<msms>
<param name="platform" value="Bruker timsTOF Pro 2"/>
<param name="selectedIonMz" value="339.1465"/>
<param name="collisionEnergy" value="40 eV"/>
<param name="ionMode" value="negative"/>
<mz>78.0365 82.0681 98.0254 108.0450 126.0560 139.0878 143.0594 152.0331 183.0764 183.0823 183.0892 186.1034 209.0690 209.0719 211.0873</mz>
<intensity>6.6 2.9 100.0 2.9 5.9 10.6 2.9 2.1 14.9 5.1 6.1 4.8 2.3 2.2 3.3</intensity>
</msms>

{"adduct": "[M-H]-", "fragments": "211.0873 C13H11N2O-; 186.1034 C11H12N3-; 183.0764 C8H11N2O3-; 139.0878 C7H11N2O-; 126.0560 C6H8NO2-; 98.0254 C4H4NO2-; 78.0365 C5H4N-", "formula": "C18H20N4O3", "groups": "amide, imide, benzene ring, pyrazole", "smiles": "CC(C(=O)N(C)Cc1cc(-c2ccccc2)[nH]n1)N1C(=O)CCC1=O"}
